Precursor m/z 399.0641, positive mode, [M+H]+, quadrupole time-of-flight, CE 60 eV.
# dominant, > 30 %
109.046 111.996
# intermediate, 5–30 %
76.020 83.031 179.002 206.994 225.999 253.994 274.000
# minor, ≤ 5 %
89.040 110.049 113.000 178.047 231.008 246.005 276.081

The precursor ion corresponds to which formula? C17H12ClF4N4O+
Chemical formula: C17H11ClF4N4O
Total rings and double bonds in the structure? 12
Resolved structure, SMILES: Cc1cc(F)cc(NC(=O)c2cnn(-c3ncccc3Cl)c2C(F)(F)F)c1
